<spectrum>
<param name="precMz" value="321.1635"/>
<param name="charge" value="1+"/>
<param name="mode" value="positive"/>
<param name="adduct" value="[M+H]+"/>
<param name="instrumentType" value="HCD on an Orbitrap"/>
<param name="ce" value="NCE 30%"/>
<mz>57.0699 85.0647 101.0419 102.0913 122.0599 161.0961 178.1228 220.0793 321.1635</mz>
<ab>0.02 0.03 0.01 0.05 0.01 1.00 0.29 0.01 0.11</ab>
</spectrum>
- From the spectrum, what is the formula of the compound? C17H24N2O2S
- Ion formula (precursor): C17H25N2O2S+
- Identify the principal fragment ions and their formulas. 178.1228 C11H16NO+, 161.0961 C11H13O+, 102.0913 C5H12NO+
- What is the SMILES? CC(C)(C)c1ccc(C(=O)NC(=S)NCC2CCCO2)cc1
